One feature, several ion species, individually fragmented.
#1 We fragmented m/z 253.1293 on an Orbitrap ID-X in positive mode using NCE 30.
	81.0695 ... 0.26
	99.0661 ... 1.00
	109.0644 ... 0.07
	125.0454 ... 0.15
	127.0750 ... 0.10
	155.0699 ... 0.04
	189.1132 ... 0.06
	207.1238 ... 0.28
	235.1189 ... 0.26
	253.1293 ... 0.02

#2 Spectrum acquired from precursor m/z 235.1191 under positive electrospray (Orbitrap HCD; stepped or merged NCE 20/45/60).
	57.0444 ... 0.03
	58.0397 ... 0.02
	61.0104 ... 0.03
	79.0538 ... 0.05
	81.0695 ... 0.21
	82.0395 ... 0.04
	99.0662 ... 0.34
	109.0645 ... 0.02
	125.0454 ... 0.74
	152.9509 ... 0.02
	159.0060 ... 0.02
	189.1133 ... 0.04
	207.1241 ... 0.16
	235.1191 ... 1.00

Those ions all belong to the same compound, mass 252.1220 from 253.1293 as [M+H]+, 252.1224 from 235.1191 as [M+H-H2O]+.
1. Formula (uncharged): C11H16N4O3
2. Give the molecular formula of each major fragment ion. from the [M+H]+ precursor, 235.1189 C11H15N4O2+; 207.1238 C10H15N4O+; 125.0454 C4H5N4O+; 99.0661 C3H7N4+; 81.0695 C6H9+
3. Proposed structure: C(=O)(Nc1n[nH]c(C)n1)C1CCCC(C(=O)O)C1
